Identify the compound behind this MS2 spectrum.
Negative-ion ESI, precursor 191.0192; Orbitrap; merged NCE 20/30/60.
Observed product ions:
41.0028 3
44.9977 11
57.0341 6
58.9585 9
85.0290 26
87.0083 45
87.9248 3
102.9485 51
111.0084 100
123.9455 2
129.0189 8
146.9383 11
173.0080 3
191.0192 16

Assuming [M-H]-, subtracting the adduct gives 191.0192 + 1.0073 = 192.0265 Da for the neutral.
Only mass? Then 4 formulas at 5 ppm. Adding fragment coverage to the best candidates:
C6H8O7 -2.7 ppm, 71%
C5H3F3N4O +3.0 ppm, 1%
C7H9FO3S +4.3 ppm, 68%
Discriminating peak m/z 129.0189: C6H8O7 explains as C5H5O4-; C7H9FO3S has no candidate.
Highest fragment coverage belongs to C6H8O7, which deviates by -2.7 ppm and has RDBE 3.
Fragment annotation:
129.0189 C5H5O4-, loss of CH2O3
111.0084 C5H3O3-, loss of CH4O4
87.0083 C3H3O3-, loss of C3H4O4
85.0290 C4H5O2-, loss of C2H2O5
57.0341 C3H5O-, loss of C3H2O6
44.9977 CHO2-, loss of C5H6O5
Annotated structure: citric acid (C6H8O7), O=C(O)CC(O)(CC(=O)O)C(=O)O
Classification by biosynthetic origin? Fatty acids > Fatty Acids and Conjugates > Hydroxy fatty acids
